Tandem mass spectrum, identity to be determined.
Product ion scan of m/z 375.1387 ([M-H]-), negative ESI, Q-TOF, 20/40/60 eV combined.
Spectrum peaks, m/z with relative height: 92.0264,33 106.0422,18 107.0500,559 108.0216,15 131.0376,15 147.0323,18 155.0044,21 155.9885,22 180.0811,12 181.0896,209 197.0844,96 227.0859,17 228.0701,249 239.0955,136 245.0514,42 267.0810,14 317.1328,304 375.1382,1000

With [M-H]- as the ion type, we get M = 375.1387 + 1.0073 = 376.1460.
Neutral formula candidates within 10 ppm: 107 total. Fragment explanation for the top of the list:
C17H18F2N6O2 +0.1 ppm, 95%
C19H24N2O4S +0.8 ppm, 99%
C12H24N8O2S2 -1.0 ppm, 79%
C18H22FN4O2P -1.2 ppm, 95%
C20H17FN6O +3.2 ppm, 88%
Given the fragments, C19H24N2O4S is the most plausible formula (+0.8 ppm; RDBE 9).
Peak-by-peak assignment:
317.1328 C17H21N2O2S-, loss of C2H2O2
245.0514 C13H11NO2S-, loss of C6H12NO2
239.0955 C15H13NO2-, loss of C4H10NO2S
107.0500 C7H7O-, loss of C12H16N2O3S
92.0264 C6H4O-, loss of C13H19N2O3S
Compound: N-{4-[methyl(propan-2-yl)sulfamoyl]phenyl}-2-(3-methylphenoxy)acetamide. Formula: C19H24N2O4S. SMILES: Cc1cccc(OCC(=O)Nc2ccc(S(=O)(=O)N(C)C(C)C)cc2)c1.
